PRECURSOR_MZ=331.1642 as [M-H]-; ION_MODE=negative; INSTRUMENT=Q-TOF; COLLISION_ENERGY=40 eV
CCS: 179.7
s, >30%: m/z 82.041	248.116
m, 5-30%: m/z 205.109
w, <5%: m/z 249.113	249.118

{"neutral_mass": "332.1709", "candidate_formulas": "C8H26Cl2N10 (-1.3 ppm), C14H20N8O2 (+1.7 ppm), C12H25N6O3P (-3.3 ppm), C11H21F5N6 (-10.0 ppm); 36 CHNOPSFCl formulas within 10 ppm", "formula": "C14H20N8O2", "fragments": "248.116 C11H14N5O2-, 205.109 C10H13N4O-, 82.041 C3H4N3-", "rdbe": "9", "name": "1-methyl-N-[(1R,2S)-2-(1-methyl-1H-1,2,3-triazole-5-amido)cyclohexyl]-1H-1,2,3-triazole-5-carboxamide", "smiles": "Cn1nncc1C(=O)NC1CCCCC1NC(=O)c1cnnn1C"}
